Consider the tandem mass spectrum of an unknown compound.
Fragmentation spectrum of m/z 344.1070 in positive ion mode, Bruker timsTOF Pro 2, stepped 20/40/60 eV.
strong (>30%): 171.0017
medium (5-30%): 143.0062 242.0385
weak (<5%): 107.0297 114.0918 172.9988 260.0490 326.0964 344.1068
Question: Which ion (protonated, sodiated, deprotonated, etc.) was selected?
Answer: [M+H]+
Question: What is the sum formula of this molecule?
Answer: C16H19ClFNO4
Question: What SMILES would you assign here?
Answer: C1(N(CCC(=O)O)C(=O)c2cc(C)c(F)cc2Cl)CCOCC1
